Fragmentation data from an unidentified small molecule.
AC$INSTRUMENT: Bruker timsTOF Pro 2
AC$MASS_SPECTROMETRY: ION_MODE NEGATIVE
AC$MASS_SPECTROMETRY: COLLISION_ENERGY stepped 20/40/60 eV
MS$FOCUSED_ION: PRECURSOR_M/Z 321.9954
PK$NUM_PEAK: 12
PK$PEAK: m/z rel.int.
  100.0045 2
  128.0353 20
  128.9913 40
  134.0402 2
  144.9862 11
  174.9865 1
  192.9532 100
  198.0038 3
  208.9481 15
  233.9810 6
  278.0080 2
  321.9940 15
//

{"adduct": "[M-H]-", "neutral_mass": "323.0030", "formula": "C11H11ClFNO5S", "rdbe": "6", "smiles": "O=C(O)C1COCCN1S(=O)(=O)c1ccc(F)cc1Cl"}
